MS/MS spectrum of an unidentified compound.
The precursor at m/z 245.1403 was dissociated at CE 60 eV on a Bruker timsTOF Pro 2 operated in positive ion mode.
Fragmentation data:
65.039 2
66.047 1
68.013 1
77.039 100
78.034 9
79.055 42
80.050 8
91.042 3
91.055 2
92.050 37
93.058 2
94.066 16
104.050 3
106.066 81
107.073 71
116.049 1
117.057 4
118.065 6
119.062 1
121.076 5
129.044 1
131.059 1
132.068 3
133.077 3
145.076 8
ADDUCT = [M+H]+
FORMULA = C13H16N4O
SMILES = C(C)Oc1cc(NCc2cncc(C)c2)ncn1
